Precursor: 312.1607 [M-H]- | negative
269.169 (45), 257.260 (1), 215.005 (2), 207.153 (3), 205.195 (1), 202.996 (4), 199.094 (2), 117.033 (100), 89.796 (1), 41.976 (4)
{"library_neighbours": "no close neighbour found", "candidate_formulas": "C19H23NO3 (+0.6 ppm), C17H25F2NS (+1.3 ppm), C12H29ClN3O2P (-2.0 ppm), C16H24FNO4 (-3.1 ppm), C17H22F3NO (+8.4 ppm); 27 CHNOPSFCl formulas within 10 ppm", "formula": "C19H23NO3", "groups": "carboxylic acid, amide, benzene ring", "name": "3-(2-{4-azatricyclo[4.3.1.1,3,8]undecan-4-yl}-2-oxoethyl)benzoic acid", "smiles": "C1C2CC3CC(C2)CN(C(=O)Cc2cccc(C(=O)O)c2)C1C3", "instrument": "Bruker timsTOF Pro 2", "collision_energy": "60 eV", "ccs": "187.3"}
